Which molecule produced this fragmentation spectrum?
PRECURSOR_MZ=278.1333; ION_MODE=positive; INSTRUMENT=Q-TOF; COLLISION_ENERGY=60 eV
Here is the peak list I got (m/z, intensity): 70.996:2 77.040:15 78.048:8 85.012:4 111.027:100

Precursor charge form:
[M+H]+
Deduce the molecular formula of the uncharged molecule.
C14H19N3OS
Functional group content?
secondary amine; thiophene; imidazole
Translate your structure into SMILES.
Cc1ccsc1CNC1CCOC1c1nccn1C
